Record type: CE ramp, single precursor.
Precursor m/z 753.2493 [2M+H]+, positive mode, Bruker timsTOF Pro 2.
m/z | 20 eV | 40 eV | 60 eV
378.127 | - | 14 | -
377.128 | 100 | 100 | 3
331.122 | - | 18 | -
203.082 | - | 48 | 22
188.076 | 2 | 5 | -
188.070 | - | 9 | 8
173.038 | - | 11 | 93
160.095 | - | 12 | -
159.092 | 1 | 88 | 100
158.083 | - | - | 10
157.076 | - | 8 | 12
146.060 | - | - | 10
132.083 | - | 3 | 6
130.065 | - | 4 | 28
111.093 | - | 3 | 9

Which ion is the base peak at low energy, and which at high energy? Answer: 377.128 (C17H21N4O4S+) and 159.092 (C10H11N2+), respectively.
1. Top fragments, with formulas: 377.128 C17H21N4O4S+; 331.122 C16H19N4O2S+; 203.082 C11H11N2O2+; 159.092 C10H11N2+; 130.065 C9H8N+
2. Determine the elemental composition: C17H20N4O4S
3. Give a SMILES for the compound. Cc1nn(C)c(C)c1S(=O)(=O)NC(Cc1c[nH]c2ccccc12)C(=O)O
